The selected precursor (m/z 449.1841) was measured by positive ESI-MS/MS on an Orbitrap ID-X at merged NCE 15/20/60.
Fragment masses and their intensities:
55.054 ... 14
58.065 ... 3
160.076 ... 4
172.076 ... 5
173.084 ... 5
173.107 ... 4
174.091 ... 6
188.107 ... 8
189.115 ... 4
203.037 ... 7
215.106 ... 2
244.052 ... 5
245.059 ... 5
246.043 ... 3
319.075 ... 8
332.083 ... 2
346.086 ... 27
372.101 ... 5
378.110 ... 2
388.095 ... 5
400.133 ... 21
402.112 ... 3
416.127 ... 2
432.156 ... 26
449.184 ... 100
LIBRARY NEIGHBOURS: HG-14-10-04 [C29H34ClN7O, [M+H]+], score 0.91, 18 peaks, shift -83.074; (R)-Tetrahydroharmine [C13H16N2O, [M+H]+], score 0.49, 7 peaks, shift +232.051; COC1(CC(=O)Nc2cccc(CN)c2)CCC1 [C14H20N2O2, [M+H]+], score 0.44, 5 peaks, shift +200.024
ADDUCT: [M+H]+
FORMULA: C24H25ClN6O
CLASS: Piperidines / Phenylpiperidines
SMILES: COc1cc(N2CCC(N)CC2)ccc1Nc1ncc(Cl)c(-c2c[nH]c3ccccc23)n1
